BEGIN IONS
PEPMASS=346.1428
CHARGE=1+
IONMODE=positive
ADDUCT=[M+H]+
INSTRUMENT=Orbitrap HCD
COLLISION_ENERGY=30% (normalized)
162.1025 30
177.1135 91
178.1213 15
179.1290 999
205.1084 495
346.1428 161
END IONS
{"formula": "C17H20ClN5O", "rdbe": "10", "smiles": "Cc1ccc(NC(=O)NCc2ccnc(N3CCCC3)n2)c(Cl)c1"}
